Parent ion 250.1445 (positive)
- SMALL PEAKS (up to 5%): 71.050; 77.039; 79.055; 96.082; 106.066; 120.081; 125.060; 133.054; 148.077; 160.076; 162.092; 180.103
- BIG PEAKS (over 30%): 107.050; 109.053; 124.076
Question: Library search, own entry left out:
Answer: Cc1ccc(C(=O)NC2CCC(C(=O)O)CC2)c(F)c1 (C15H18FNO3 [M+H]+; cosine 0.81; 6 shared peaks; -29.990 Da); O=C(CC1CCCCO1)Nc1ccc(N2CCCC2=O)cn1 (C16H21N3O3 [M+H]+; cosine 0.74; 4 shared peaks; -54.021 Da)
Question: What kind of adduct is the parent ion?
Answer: [M+H]+
Question: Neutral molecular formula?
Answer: C14H19NO3
Question: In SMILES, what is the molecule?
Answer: CCC(=O)Nc1ccc(C)c(OC2CCOC2)c1
Question: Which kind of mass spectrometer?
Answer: Bruker timsTOF Pro 2
Question: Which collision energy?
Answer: 40 eV
Question: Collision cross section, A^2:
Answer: 154.2
